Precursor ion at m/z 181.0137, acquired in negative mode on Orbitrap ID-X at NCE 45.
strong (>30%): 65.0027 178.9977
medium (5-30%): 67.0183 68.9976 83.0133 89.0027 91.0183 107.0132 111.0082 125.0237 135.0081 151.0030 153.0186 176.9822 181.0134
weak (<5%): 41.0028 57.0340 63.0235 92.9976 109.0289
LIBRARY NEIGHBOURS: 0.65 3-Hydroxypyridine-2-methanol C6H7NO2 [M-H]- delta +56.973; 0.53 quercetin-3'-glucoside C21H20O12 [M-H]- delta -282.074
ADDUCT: [M-H]-
NEUTRAL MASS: 182.0215
FORMULA: C8H6O5
RDBE: 6
CLASS: Benzenoids / Phenols
NAME: 2,4,6-Trihydroxyisophthalaldehyde
SMILES: O=Cc1c(O)cc(O)c(C=O)c1O
